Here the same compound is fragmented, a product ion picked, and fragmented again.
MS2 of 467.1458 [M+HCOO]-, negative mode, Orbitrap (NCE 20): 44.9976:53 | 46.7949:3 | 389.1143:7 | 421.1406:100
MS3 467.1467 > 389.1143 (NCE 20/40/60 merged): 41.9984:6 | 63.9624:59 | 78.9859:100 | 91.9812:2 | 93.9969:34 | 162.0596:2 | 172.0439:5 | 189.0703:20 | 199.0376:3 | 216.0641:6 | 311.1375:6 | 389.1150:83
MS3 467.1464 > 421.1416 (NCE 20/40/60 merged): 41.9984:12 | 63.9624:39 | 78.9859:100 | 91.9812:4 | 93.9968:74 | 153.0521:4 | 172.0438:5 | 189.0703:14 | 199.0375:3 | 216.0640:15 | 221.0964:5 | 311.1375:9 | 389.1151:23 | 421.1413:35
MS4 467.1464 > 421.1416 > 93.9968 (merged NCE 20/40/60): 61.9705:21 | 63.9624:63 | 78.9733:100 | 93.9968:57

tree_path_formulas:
C19H26F3N2O6S- -(C2H6O3)-> C17H20F3N2O3S-
C19H26F3N2O6S- -(CH2O2)-> C18H24F3N2O4S- -(C17H20F3NO2)-> CH4NO2S-
1. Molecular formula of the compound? C18H25F3N2O4S
2. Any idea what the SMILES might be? COC1(CNC(=O)CCc2ccc(C(F)(F)F)cc2)CCN(S(C)(=O)=O)CC1
